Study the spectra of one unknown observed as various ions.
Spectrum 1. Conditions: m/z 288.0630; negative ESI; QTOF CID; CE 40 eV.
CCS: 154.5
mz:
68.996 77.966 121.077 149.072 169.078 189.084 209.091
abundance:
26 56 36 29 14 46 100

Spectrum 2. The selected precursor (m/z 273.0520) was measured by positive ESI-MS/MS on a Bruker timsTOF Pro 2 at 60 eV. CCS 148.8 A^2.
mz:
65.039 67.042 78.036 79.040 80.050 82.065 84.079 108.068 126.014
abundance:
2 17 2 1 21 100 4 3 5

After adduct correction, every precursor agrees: 289.0703 from 288.0630 as [M-H]-, 289.0713 from 273.0520 as [M+H-NH3]+.
Best-fit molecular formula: C8H14F3N3O3S
Assigned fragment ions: from the [M-H]- precursor, 209.091 C8H12F3N2O-; 189.084 C8H11F2N2O-; 121.077 C7H9N2-; 77.966 NO2S-; 68.996 CF3-
Deduced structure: O=S(N)(=O)N1CCC(C(=O)NCC(F)(F)F)CC1
Assigned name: 1-sulfamoyl-N-(2,2,2-trifluoroethyl)piperidine-4-carboxamide
